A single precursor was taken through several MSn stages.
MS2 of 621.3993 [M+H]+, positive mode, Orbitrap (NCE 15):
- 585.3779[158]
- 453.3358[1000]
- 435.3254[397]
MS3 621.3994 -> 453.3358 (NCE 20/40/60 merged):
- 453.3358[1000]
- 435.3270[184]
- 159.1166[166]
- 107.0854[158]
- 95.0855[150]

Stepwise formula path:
C35H57O9+ -(C5H12O6)-> C30H45O3+
What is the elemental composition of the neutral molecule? C35H56O9
Chemical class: Steroidal glycosides
Best-matching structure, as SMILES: CC1CC2OC3(OC2C(C)(C)O)C1C1(C)CCC24CC25CCC(OC2OCC(O)C(O)C2O)C(C)(C)C5CCC4C1(C)C3O
Which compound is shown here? Cimigenol 3-O-beta-D-xylopyranoside
